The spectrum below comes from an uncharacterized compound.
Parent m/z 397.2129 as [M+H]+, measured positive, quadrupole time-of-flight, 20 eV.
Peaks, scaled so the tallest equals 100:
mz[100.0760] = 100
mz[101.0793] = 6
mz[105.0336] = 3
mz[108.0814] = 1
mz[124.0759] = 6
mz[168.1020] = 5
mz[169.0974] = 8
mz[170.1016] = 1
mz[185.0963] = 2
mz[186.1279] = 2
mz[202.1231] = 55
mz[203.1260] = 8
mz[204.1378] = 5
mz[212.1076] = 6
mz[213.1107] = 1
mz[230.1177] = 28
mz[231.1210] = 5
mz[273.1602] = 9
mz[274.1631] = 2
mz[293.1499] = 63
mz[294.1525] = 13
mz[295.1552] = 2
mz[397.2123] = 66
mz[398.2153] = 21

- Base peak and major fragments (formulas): 293.1499 C15H21N2O4+, 273.1602 C16H21N2O2+, 230.1177 C14H16NO2+, 202.1231 C13H16NO+, 100.0760 C5H10NO+
- What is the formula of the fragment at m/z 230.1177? C14H16NO2+
- Deduce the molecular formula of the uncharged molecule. C23H28N2O4
- Substructures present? methoxy; urea; benzene ring; piperidine
- 2D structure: COc1ccc(OCCNC(=O)N2CCCC3OC(c4ccccc4)CC32)cc1
